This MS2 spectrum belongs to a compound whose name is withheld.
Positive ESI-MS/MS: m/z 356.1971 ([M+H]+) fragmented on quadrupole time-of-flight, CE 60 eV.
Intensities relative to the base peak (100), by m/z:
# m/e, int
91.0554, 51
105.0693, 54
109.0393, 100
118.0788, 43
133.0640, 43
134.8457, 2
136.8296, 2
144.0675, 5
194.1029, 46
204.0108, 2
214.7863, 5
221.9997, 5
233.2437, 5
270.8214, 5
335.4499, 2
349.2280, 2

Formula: C20H25N3O3
Groups: amide, benzene ring, pyrrolidine, pyrazole
Smiles: C1CC(n2ncc(C(=O)N3CCC(Oc4ccccc4)C3)c2C)CCO1
